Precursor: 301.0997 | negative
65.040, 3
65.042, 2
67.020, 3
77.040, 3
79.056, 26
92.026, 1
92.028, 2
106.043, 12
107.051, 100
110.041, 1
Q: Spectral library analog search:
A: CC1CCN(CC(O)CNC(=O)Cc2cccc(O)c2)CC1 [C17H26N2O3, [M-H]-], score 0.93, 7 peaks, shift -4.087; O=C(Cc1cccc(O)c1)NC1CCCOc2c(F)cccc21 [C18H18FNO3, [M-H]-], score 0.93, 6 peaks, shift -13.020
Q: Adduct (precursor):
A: [M-H]-
Q: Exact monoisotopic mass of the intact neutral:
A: 302.1067
Q: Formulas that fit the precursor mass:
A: C16H15FN2O3 (+1.0 ppm), C10H21Cl2FN4O (-2.2 ppm), C19H14N2O2 (+4.8 ppm); 51 CHNOPSFCl formulas within 10 ppm
Q: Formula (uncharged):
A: C16H15FN2O3
Q: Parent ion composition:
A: C16H14FN2O3-
Q: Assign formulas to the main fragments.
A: 79.056 C6H7-, 65.040 C5H5-
Q: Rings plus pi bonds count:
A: 10
Q: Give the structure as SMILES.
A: CNC(=O)c1cc(NC(=O)Cc2cccc(O)c2)ccc1F
Q: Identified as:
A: 2-fluoro-5-[2-(3-hydroxyphenyl)acetamido]-N-methylbenzamide
Q: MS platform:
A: Bruker timsTOF Pro 2
Q: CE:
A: 60 eV
Q: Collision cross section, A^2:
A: 162.4
